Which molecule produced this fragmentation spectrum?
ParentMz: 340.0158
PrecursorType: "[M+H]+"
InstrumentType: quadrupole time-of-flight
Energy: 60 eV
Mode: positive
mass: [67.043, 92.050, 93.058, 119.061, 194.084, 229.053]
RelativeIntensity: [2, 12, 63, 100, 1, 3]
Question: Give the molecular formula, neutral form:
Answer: C13H10ClN3O4S
Question: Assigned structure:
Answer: O=[N+]([O-])c1ccc(Cl)cc1S(=O)(=O)N1CCc2cnccc21
